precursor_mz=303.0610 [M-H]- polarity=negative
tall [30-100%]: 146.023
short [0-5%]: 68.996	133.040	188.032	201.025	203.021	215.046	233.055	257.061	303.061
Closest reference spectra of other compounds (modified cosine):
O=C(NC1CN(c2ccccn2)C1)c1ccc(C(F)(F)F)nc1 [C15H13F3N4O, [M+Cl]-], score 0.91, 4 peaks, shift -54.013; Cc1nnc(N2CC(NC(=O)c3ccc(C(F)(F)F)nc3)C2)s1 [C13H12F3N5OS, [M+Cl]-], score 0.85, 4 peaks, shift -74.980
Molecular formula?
C12H11F3N2O4
Major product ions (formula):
215.046 C11H7N2O3-; 146.023 C6H3F3N-
Substructures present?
carboxylic acid, amide, pyridine, morpholine, trifluoromethyl
Structure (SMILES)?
O=C(O)C1CN(C(=O)c2ccc(C(F)(F)F)nc2)CCO1
What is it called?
4-[6-(trifluoromethyl)pyridine-3-carbonyl]morpholine-2-carboxylic acid
Which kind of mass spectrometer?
Bruker timsTOF Pro 2
Collision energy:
40 eV
Collision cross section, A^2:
161.9
